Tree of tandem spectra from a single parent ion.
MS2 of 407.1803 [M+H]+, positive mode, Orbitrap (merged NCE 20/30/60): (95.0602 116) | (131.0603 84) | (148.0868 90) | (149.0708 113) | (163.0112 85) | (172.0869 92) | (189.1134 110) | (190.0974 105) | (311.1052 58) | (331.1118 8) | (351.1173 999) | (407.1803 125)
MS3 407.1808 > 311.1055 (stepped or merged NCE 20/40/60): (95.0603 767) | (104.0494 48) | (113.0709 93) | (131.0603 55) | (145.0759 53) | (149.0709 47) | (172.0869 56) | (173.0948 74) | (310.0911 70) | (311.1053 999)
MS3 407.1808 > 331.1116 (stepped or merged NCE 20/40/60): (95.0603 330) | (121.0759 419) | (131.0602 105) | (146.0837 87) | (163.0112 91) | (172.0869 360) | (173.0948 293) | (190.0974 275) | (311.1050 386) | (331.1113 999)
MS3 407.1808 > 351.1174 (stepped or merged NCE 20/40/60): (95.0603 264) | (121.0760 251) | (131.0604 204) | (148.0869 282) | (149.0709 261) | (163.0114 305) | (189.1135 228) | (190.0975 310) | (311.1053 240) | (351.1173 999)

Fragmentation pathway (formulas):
C19H22F3N6O+ -(C4H10F2)-> C15H12FN6O+
C19H22F3N6O+ -(C4H9F)-> C15H13F2N6O+
C19H22F3N6O+ -(C4H8)-> C15H14F3N6O+
FORMULA	C19H21F3N6O
SMILES	Cc1cc(C)n(-c2ccc(NC(=O)c3cnn(C(C)(C)C)c3C(F)(F)F)cn2)n1
